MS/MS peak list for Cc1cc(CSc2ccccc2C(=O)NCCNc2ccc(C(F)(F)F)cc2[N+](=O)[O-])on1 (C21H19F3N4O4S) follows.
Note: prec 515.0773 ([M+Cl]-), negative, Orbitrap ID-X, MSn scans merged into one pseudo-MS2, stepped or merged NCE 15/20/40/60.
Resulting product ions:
479.0990: 100,
515.0765: 28,
181.0217: 26,
201.0277: 24,
382.0464: 20,
189.0278: 15,
185.0331: 12,
150.0018: 11,
212.0438: 11,
210.0282: 7,
172.0253: 7,
248.0641: 6,
200.0199: 6,
213.0275: 6,
348.0407: 5,
152.0188: 4,
112.0067: 3,
230.0537: 3,
314.0538: 3,
205.0227: 3
